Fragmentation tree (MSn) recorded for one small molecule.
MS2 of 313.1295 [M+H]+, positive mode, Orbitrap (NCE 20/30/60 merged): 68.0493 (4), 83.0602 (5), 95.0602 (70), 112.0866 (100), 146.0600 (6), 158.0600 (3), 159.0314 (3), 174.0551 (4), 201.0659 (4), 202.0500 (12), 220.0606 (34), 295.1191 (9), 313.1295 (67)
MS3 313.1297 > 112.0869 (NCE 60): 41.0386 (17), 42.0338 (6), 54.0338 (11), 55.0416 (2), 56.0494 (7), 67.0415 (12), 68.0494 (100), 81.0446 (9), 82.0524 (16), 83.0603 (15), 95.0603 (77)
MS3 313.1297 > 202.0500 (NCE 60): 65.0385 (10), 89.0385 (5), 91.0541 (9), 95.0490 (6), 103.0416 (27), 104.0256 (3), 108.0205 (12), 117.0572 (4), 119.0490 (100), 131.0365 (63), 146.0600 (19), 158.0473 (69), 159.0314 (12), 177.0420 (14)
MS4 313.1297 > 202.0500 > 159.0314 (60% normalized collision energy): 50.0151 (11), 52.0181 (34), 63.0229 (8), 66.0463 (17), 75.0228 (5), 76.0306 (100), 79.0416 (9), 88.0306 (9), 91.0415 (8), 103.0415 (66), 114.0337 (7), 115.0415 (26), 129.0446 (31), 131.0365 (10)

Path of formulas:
C16H17N4O3+ -(C11H7NO3)-> C5H10N3+
C16H17N4O3+ -(C5H9N3)-> C11H8NO3+ -(C2H3O)-> C9H5NO2+
Identify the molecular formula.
C16H16N4O3
Suggested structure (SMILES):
c1nc[nH]c1CCNC(=O)c1c[nH]c2cc(OC)ccc2c1=O
